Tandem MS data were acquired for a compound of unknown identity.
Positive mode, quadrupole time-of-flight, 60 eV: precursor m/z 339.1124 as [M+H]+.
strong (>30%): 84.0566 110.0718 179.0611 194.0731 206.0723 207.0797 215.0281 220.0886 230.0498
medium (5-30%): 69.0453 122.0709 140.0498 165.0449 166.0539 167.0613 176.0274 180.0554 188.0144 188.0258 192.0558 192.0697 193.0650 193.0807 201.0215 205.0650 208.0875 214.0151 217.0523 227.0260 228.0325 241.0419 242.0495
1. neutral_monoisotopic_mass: 338.1047
2. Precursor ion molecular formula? C17H16ClN6+
3. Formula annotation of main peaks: 230.0498 C12H9ClN3+; 207.0797 C13H9N3+; 179.0611 C12H7N2+; 110.0718 C5H8N3+; 84.0566 C3H6N3+
4. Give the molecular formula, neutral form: C17H15ClN6
5. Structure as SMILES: Cc1cc(Cl)c2ncc(C#N)c(N3CCn4nc(C)nc4C3)c2c1
